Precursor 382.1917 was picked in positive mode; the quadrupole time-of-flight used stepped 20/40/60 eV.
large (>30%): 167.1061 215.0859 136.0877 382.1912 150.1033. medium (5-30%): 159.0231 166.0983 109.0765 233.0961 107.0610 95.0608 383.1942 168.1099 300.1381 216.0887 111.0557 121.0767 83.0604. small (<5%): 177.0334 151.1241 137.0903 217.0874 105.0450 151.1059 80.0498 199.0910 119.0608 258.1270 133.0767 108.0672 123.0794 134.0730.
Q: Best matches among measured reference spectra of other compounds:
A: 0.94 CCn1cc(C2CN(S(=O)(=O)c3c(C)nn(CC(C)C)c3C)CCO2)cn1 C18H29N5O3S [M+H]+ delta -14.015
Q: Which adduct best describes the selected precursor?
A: [M+H]+
Q: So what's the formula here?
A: C17H27N5O3S
Q: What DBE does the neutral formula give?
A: 7
Q: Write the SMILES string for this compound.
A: Cc1nn(CC(C)C)c(C)c1S(=O)(=O)N1CCOC(c2cnn(C)c2)C1
